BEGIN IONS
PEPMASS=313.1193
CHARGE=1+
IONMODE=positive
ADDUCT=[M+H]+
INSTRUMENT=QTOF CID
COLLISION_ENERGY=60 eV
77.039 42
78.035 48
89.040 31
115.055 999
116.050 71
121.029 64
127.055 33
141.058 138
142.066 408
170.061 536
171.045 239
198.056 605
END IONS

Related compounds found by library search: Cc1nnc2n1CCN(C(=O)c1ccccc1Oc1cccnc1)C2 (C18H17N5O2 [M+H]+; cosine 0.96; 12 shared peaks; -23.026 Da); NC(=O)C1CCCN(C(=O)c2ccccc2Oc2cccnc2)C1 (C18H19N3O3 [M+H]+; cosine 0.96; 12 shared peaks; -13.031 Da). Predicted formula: C17H16N2O4. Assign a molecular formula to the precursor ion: C17H17N2O4+. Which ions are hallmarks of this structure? 77.039 = phenyl. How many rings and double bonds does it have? 11. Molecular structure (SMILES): O=C(O)C1CCN(C(=O)c2ccccc2Oc2cccnc2)C1.
